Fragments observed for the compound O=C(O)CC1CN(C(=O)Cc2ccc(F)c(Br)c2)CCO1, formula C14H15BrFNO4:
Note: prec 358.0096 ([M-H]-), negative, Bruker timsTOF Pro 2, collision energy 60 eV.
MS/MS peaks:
mz:78.919 ab:100 Br- / mz:98.064 ab:2 / mz:144.066 ab:11 C6H10NO3- / mz:212.937 ab:13 C8H3BrFO-
